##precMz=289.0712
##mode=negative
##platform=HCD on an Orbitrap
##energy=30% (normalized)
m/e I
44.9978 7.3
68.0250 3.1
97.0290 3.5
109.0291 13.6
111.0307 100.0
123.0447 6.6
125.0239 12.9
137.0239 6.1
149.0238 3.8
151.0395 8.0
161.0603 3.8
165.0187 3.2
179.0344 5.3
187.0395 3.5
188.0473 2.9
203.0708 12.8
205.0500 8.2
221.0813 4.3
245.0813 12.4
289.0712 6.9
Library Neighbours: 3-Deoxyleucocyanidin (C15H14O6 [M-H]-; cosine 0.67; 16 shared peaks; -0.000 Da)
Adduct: [M-H]-
Formula: C15H14O6
Fragments: 203.0708 C12H11O3-; 125.0239 C6H5O3-; 109.0291 C6H5O2-
Class: Flavonoids / Flavans
Np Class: Shikimates and Phenylpropanoids; Flavonoids
Groups: phenol, alcohol, benzene ring
Smiles: Oc1cc(O)c2c(c1)OC(c1ccc(O)c(O)c1)C(O)C2
Name: (+)-catechin
Reported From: Camellia sinensis, Vitis vinifera, Malus pumila, Malus domestica and 506 more
